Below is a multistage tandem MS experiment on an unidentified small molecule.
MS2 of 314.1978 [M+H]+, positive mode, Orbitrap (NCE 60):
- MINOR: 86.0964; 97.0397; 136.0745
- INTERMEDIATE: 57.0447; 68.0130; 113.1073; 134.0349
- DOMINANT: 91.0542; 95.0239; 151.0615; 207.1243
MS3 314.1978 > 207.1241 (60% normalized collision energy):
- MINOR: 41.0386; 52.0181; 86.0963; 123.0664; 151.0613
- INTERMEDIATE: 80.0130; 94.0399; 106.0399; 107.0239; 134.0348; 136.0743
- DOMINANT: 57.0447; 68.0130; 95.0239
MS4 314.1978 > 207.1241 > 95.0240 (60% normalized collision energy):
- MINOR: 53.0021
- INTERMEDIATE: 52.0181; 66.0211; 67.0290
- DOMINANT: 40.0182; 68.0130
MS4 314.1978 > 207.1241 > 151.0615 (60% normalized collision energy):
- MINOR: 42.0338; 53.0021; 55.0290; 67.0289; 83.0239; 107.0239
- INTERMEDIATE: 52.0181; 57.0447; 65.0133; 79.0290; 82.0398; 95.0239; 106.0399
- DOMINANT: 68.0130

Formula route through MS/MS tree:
C17H24N5O+ -(C7H9N)-> C10H15N4O+ -(C4H8)-> C6H7N4O+
What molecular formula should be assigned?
C17H23N5O
Which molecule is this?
4-AMINO-N-BENZYL-2-[BUTYL(METHYL)AMINO]PYRIMIDINE-5-CARBOXAMIDE
Candidate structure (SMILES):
CCCCN(C)c1ncc(C(=O)NCc2ccccc2)c(N)n1
